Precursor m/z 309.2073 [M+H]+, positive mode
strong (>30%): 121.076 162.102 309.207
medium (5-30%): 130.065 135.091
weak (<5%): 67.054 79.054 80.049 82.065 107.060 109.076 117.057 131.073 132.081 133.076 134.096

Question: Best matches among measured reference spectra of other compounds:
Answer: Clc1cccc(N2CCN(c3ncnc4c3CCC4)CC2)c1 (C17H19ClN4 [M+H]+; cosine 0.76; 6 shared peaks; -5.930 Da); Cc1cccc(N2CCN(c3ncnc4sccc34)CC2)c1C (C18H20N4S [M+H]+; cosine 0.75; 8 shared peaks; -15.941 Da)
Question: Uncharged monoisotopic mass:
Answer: 308.2001
Question: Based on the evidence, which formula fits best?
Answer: C19H24N4
Question: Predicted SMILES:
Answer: C1CCc2ncnc(N3CCN(c4cccc(C)c4C)CC3)c21
Question: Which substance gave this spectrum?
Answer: 1-{5H,6H,7H-cyclopenta[d]pyrimidin-4-yl}-4-(2,3-dimethylphenyl)piperazine
Question: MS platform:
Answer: Orbitrap ID-X, MSn scans merged into one pseudo-MS2
Question: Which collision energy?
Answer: merged NCE 20/40/60
